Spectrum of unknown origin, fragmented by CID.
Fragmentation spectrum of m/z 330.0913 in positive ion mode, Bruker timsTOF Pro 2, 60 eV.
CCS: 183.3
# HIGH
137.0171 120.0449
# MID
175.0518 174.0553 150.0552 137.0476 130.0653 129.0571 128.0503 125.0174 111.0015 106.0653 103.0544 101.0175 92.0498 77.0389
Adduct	[M+H]+
Neutral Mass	329.0834
Precursor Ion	C16H16N3O3S+
Fragments	137.0171 C6H5N2S+; 130.0653 C9H8N+; 120.0449 C7H6NO+
Formula	C16H15N3O3S
Smiles	CCOC(=O)c1ccc(NCc2cc(=O)n3ccsc3n2)cc1
